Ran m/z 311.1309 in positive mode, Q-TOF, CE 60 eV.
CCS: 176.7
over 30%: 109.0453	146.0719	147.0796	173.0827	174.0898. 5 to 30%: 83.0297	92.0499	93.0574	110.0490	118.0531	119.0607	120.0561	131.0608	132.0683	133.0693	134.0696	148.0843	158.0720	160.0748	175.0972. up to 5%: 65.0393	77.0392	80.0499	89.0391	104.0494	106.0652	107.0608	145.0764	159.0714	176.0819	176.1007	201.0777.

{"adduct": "[M+H]+", "candidate_formulas": "C17H15FN4O (+2.0 ppm), C16H20ClFN2O (-3.9 ppm), C12H18N6O2S (+7.8 ppm); 39 CHNOPSFCl formulas within 10 ppm", "formula": "C17H15FN4O", "groups": "amide; benzene ring; aryl fluoride", "smiles": "Cn1cnnc1-c1cccc(NC(=O)Cc2ccccc2F)c1"}
